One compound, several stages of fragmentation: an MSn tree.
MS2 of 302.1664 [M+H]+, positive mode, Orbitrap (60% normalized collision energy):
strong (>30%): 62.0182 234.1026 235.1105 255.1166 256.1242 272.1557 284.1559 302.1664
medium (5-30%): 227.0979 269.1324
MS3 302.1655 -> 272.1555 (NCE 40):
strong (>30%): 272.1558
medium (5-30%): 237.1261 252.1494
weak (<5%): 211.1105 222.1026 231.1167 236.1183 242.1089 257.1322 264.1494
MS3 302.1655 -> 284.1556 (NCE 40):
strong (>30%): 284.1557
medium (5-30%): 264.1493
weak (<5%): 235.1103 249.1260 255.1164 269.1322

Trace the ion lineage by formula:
C17H21FN3O+ -(CH2O)-> C16H19FN3+
C17H21FN3O+ -(H2O)-> C17H19FN3+
Molecular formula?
C17H20FN3O
Q: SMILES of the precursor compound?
Cc1ccc(C)c(Nc2ncnc(C3CCOCC3)c2F)c1
